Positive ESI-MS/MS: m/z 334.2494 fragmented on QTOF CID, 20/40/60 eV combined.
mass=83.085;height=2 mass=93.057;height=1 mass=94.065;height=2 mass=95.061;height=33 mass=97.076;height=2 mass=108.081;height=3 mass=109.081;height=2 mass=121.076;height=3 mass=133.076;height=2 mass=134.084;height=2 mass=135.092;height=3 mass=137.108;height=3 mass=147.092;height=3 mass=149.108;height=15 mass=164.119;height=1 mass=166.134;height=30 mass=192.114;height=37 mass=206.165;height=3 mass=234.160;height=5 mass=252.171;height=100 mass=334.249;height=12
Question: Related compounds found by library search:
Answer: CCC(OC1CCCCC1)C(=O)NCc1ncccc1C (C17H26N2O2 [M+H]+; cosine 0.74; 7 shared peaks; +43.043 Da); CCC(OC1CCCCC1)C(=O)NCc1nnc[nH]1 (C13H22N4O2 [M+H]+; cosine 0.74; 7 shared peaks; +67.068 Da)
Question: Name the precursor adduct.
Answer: [M+H]+
Question: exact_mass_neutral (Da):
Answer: 333.2416
Question: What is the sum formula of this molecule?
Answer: C19H31N3O2
Question: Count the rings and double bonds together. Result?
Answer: 6
Question: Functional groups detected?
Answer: amide, pyrrolidine, pyrazole
Question: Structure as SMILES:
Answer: CCC(OC1CCCCC1)C(=O)N1CCC(Cc2cnn(C)c2)C1
